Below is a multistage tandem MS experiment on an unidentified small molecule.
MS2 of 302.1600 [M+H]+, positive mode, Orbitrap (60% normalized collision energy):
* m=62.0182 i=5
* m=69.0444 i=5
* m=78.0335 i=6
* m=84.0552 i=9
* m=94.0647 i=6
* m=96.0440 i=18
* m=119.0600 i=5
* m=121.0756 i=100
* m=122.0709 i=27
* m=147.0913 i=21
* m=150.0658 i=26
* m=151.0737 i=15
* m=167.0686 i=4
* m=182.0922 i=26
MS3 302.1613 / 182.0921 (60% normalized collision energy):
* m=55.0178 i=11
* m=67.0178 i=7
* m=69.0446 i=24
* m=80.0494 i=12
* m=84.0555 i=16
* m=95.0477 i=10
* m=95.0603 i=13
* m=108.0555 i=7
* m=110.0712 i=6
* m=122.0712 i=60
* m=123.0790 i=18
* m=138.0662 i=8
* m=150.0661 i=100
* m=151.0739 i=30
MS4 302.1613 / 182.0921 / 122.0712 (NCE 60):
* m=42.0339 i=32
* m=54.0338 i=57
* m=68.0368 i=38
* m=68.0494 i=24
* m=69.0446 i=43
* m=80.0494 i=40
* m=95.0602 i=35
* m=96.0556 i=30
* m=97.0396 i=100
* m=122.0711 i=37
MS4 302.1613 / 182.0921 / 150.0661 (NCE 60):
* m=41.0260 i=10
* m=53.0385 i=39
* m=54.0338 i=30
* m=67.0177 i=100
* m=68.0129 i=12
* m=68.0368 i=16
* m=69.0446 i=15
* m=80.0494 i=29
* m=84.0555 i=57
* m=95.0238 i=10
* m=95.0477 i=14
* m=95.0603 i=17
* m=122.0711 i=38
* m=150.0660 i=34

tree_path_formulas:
C15H20N5O2+, minus C7H8N2 gives C8H12N3O2+, minus C2H4O2 gives C6H8N3+
C15H20N5O2+, minus C7H8N2 gives C8H12N3O2+, minus CH4O gives C7H8N3O+
Formula: C15H19N5O2
Smiles: N1(c2nc(=O)cc(COC)[nH]2)CCN(c2ccccn2)CC1
